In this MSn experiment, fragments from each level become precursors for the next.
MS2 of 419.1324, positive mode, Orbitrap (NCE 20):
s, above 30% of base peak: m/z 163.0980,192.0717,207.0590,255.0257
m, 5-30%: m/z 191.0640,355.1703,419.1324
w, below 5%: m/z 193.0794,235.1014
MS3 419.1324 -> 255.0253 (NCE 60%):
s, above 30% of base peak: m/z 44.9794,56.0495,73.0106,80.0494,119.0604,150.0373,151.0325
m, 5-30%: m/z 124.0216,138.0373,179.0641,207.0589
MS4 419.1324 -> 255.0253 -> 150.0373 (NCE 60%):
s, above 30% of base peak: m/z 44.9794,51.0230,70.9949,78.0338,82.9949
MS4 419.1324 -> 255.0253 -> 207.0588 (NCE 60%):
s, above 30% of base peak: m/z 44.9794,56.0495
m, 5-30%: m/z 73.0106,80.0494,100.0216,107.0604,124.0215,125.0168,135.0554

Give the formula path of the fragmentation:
C18H23N6O2S2+ -(C8H12N4)-> C10H11N2O2S2+ -(OS)-> C10H11N2OS+
ADDUCT	[M+H]+
FORMULA	C18H22N6O2S2
CLASS	Diazinanes / Piperazines
SMILES	Cc1csc(-c2cc(S(=O)(=O)N3CCN(c4ncccn4)CC3)c(C)n2C)n1
NAME	2-(4-{[1,2-dimethyl-5-(4-methyl-1,3-thiazol-2-yl)-1H-pyrrol-3-yl]sulfonyl}piperazin-1-yl)pyrimidine
